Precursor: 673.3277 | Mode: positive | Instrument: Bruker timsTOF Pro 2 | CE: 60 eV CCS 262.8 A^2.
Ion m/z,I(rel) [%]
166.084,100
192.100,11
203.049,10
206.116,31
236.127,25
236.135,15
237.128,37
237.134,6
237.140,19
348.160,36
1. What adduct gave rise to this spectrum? [2M+Na]+
2. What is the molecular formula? C17H24FNO4
3. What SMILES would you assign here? COCC1(O)CCN(C(=O)C(C)(C)Oc2ccc(F)cc2)CC1
4. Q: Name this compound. 2-(4-fluorophenoxy)-1-[4-hydroxy-4-(methoxymethyl)piperidin-1-yl]-2-methylpropan-1-one
